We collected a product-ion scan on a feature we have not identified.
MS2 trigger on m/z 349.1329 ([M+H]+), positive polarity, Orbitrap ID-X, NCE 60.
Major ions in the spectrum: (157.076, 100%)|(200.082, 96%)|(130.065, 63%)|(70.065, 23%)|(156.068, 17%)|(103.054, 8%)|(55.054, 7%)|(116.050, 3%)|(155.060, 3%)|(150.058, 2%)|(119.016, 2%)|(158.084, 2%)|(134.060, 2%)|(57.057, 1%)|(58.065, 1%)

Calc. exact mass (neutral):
348.1256
Precursor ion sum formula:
C16H21N4O3S+
Give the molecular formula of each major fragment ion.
200.082 C11H10N3O+; 157.076 C10H9N2+; 116.050 C8H6N+; 70.065 C4H8N+; 55.054 C4H7+
Can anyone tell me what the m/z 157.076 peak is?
C10H9N2+
Assign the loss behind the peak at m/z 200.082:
C5H11NO2S
From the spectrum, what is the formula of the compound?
C16H20N4O3S
Degree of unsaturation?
9
Which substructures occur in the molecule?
urea, benzene ring, imidazole
Assigned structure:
CN(C(=O)NCc1ccccc1-n1ccnc1)C1CCS(=O)(=O)C1
